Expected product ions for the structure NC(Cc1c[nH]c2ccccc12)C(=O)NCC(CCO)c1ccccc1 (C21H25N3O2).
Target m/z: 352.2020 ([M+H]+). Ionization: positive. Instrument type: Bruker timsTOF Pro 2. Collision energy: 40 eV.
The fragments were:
faint [up to 5%] at m/z 118.0679; 145.0652 [C10H9O+]; 146.0608 [C9H8NO+]; 146.0963 [C10H12N+]; 156.0812 [C11H10N+]; 174.0919 [C11H12NO+].
moderate [5 to 30%] at m/z 91.0546 [C7H7+]; 115.0542 [C9H7+]; 117.0576 [C8H7N+]; 117.0697 [C9H9+]; 129.0700 [C10H9+]; 130.0654 [C9H8N+]; 142.0655 [C10H8N+]; 148.1121 [C10H14N+]; 166.1232 [C10H16NO+].
intense [over 30%] at m/z 131.0859 [C10H11+]; 132.0813 [C9H10N+]; 144.0812 [C10H10N+]; 159.0922 [C10H11N2+]; 170.0607 [C11H8NO+].
CCS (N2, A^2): 187.4
